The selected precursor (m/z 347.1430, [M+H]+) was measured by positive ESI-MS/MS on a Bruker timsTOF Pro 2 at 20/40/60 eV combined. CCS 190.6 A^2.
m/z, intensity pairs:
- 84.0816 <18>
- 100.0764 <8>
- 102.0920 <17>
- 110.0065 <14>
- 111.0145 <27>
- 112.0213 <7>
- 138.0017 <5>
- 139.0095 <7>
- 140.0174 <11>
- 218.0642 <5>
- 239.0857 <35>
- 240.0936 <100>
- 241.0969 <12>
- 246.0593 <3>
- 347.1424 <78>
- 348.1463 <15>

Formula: C18H22N2O3S
Smiles: c1cc(OCc2nc(CC(=O)N3CC(O)(CC)C3)cs2)ccc1C
